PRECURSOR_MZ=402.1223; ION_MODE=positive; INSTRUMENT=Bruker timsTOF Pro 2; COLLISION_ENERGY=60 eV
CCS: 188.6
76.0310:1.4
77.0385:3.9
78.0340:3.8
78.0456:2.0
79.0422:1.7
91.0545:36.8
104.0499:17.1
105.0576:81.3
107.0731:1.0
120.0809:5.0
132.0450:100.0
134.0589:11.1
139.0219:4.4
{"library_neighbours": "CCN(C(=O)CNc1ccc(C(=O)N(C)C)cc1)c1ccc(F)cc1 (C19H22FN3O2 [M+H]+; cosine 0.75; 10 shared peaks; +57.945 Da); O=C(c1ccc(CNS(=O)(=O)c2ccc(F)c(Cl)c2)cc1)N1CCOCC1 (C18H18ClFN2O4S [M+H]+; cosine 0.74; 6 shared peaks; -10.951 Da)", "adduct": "[M+H]+", "formula": "C18H19N5O4S", "smiles": "Cc1ccc(S(=O)(=O)N(C)c2ccc(C(=O)NCc3n[nH]c(=O)[nH]3)cc2)cc1"}
